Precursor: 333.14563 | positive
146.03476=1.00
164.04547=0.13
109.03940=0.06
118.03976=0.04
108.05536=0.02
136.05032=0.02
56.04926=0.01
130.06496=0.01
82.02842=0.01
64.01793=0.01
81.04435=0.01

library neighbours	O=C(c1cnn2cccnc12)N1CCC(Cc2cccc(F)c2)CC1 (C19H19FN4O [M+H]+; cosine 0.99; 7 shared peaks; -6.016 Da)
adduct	[M+H]+
neutral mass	332.1386
candidate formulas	C10H17F5N6O (-0.1 ppm), C11H26Cl2N4O3 (+0.5 ppm), C18H16N6O (-0.6 ppm), C13H16F4N6 (+3.3 ppm); 29 CHNOPSFCl formulas within 5 ppm
formula	C18H16N6O
fragments	146.03476 C7H4N3O+, 118.03976 C6H4N3+
smiles	Cc1cc(C)n(-c2cccc(NC(=O)c3cnn4cccnc34)c2)n1
instrument	Orbitrap ID-X
collision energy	NCE 60%
